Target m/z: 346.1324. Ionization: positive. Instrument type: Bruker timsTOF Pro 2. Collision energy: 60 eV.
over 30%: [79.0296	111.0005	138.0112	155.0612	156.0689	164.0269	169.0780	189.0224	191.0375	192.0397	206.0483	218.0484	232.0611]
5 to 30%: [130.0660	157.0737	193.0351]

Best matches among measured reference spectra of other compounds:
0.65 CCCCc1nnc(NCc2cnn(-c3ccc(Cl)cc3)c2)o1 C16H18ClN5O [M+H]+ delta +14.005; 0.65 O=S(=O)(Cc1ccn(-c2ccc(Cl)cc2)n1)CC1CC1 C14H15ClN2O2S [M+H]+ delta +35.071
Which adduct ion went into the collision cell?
[M+H]+
Formulas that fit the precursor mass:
C13H23ClF3N3S (-0.6 ppm), C18H20ClN3O2 (+2.1 ppm), C16H16F5N3 (-3.8 ppm), C11H23NO11 (-5.8 ppm), C8H15F4N9O2 (-9.7 ppm); 67 CHNOPSFCl formulas within 10 ppm
Which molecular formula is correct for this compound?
C18H20ClN3O2
Main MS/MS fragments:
191.0375 C10H8ClN2+; 156.0689 C10H8N2+; 155.0612 C10H7N2+
Output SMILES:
Clc1ccccc1-c1ccc(N2CCOC3(CCOCC3)C2)nn1
